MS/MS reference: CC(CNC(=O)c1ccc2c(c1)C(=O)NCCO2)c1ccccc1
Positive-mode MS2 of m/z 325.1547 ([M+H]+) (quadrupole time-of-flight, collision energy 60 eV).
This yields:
91.054 100
147.008 37
79.017 9
119.013 8
190.050 6
91.017 4
162.055 3
121.029 3
65.038 3
77.038 3
106.065 3
134.060 2
CCS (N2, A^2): 178.8
